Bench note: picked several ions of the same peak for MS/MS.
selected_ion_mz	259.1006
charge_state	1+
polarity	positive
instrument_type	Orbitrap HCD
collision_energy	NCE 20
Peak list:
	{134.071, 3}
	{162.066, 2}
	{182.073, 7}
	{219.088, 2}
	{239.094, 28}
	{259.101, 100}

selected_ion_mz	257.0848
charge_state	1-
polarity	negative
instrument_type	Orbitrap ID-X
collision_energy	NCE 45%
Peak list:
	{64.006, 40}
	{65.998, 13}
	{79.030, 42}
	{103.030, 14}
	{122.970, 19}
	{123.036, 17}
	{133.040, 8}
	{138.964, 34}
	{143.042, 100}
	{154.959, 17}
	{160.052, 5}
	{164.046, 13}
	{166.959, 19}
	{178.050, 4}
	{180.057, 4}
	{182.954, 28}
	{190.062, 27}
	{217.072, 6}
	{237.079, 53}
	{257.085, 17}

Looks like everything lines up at 258.0933 from 259.1006 as [M+H]+; 258.0921 from 257.0848 as [M-H]- neutral.
Question: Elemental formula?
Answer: C10H12F2N4O2
Question: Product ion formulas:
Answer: from the [M+H]+ precursor, 239.094 C10H12FN4O2+; 182.073 C8H9FN3O+
Question: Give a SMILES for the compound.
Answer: Cn1c(NCC(C)(F)F)c(C#N)c(=O)n(C)c1=O
